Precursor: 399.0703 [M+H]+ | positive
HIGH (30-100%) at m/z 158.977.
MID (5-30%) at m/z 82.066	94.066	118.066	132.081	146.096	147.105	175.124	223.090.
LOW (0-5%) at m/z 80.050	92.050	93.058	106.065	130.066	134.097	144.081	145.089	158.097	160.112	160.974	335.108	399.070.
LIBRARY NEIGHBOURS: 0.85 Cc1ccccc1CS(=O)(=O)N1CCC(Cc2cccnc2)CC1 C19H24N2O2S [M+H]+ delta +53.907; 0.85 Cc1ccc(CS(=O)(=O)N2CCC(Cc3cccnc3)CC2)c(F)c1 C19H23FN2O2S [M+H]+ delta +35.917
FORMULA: C18H20Cl2N2O2S
RDBE: 9
GROUPS: sulfonamide, benzene ring, pyridine, piperidine, aryl chloride
SMILES: O=S(=O)(Cc1c(Cl)cccc1Cl)N1CCC(Cc2cccnc2)CC1
INSTRUMENT: Bruker timsTOF Pro 2
COLLISION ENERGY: 40 eV
CCS: 185.3
